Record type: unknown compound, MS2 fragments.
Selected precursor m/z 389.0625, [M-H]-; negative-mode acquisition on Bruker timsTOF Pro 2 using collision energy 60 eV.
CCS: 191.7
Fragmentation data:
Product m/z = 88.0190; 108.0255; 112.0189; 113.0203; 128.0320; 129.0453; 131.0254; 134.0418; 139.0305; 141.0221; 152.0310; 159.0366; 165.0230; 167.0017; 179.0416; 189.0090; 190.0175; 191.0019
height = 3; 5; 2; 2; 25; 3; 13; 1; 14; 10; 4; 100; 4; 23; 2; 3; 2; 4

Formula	C18H13ClF2N4O2
Groups	amide, benzene ring, pyrazole, aryl fluoride, aryl chloride
Smiles	CC(=O)Nc1ccc(Cl)cc1NC(=O)c1cnn(-c2ccc(F)cc2F)c1
